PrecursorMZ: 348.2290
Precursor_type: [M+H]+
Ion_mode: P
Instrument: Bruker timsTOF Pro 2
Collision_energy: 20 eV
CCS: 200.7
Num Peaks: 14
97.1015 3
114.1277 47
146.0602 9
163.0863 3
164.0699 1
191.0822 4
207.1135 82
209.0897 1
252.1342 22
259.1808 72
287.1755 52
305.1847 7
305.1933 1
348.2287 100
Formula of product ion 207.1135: C11H15N2O2+. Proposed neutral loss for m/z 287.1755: C2H7NO. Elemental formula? C19H29N3O3. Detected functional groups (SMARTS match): amide, alcohol, aniline nitrogen, benzene ring. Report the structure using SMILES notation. C(C(=O)NCCO)c1ccc(NCC(=O)NC2CCC(C)CC2)cc1.
